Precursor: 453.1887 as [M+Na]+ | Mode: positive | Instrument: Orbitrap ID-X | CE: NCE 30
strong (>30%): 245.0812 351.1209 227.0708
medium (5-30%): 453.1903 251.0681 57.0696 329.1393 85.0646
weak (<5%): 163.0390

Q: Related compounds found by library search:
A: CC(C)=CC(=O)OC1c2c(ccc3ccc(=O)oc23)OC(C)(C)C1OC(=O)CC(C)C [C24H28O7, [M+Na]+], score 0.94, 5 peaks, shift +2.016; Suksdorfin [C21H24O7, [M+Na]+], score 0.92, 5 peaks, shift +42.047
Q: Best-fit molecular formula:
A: C24H30O7
Q: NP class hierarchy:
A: Shikimates and Phenylpropanoids > Coumarins > Pyranocoumarins
Q: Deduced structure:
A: CC(C)CC(=O)OC1c2c(ccc3ccc(=O)oc23)OC(C)(C)C1OC(=O)CC(C)C
Q: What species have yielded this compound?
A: Glehnia littoralis
